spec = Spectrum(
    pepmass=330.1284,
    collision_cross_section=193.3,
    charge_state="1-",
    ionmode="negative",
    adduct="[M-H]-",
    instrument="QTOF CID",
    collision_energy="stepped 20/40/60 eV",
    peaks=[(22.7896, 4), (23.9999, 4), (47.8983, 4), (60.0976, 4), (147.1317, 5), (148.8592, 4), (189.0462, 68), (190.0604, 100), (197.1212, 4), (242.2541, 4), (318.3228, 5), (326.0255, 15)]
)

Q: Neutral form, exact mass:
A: 331.1354
Q: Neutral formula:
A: C17H21N3O2S
Q: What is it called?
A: 3-[2-(5-methylthiophen-2-yl)pyridin-3-yl]-1-(oxepan-4-yl)urea
Q: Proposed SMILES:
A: Cc1ccc(-c2ncccc2NC(=O)NC2CCCOCC2)s1
